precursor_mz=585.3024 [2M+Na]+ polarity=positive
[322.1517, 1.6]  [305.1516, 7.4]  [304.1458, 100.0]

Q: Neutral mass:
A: 281.1562
Q: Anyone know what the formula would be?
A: C14H23N3OS
Q: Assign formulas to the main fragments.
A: 304.1458 C14H23N3NaOS+
Q: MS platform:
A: Bruker timsTOF Pro 2
Q: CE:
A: stepped 20/40 eV
Q: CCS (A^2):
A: 257.4
